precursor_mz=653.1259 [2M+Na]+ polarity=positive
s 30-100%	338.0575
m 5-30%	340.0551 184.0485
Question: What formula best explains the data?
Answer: C15H13N3O3S
Question: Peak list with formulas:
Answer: 184.0485 C8H7N3NaO+
Question: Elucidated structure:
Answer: O=C(O)CC(NC(=O)c1cccc2cn[nH]c12)c1cccs1
Question: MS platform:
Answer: Bruker timsTOF Pro 2
Question: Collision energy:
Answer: stepped 20/40/60 eV
Question: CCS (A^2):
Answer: 250.3
